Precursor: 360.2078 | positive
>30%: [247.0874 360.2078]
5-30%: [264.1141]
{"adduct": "[M+H]+", "neutral_mass": "359.2009", "formula": "C20H26FN3O2", "precursor_ion": "C20H27FN3O2+", "fragments": "264.1141 C13H15FN3O2+; 247.0874 C13H12FN2O2+", "smiles": "c1(C(=O)NC2CCCCC2C)nn(-c2ccc(F)cc2)cc1OCCC", "instrument": "Orbitrap ID-X", "collision_energy": "NCE 20%"}
